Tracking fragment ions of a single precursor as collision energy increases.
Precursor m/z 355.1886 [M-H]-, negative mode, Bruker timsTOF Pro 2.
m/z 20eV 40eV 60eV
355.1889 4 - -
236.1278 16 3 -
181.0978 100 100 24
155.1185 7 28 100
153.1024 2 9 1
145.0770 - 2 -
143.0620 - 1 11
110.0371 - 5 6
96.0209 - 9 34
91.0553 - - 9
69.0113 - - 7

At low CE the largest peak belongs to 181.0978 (C9H13N2O2-); by high CE, 155.1185 (C8H15N2O-) is largest.
Assign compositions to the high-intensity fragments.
181.0978 C9H13N2O2-; 155.1185 C8H15N2O-; 143.0620 C9H7N2-; 96.0209 C3H2N3O-
Composition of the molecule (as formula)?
C18H24N6O2
Connectivity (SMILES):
O=C(CNC(=O)Nc1cn(Cc2ccccc2)nn1)NC1CCCCC1
